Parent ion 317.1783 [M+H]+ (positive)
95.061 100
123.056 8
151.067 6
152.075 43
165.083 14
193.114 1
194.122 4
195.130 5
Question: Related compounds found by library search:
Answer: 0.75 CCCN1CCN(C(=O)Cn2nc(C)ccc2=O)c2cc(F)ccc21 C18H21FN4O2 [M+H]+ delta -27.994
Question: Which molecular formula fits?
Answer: C17H21FN4O
Question: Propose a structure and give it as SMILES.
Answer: CCCN1CCN(C(=O)Cc2ccn(C)n2)c2cc(F)ccc21
Question: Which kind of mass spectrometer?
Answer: Bruker timsTOF Pro 2
Question: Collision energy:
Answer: 40 eV
Question: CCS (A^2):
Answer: 177.4
